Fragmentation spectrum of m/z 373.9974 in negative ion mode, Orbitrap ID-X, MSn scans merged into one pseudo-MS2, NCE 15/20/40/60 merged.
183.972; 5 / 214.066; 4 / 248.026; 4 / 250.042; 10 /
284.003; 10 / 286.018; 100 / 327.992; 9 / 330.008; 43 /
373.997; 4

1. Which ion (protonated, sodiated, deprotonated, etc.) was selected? [M-H]-
2. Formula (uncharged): C18H11Cl2NO4
3. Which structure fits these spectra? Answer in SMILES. O=C(O)C(=Cc1c(C(=O)O)[nH]c2cc(Cl)cc(Cl)c12)c1ccccc1
